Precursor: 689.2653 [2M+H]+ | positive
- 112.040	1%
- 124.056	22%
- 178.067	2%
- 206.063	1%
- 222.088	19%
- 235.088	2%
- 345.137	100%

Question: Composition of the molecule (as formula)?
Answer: C17H17FN4O3
Question: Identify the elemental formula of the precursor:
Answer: C34H35F2N8O6+
Question: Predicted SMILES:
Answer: C(=O)(NCc1nc(C2CC2)no1)C1CC(=O)N(c2ccc(F)cc2)C1
Question: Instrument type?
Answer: Bruker timsTOF Pro 2
Question: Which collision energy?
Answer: 40 eV
Question: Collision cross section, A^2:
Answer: 244.3
